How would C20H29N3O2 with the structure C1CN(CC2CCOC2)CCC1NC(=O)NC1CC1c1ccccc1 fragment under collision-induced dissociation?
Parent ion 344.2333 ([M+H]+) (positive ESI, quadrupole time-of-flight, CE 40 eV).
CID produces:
[98.0968, 100]
[211.1449, 37]
[139.0872, 22]
[134.0969, 13]
[117.0703, 11]
[168.1387, 8]
[70.0657, 6]
[185.1649, 5]
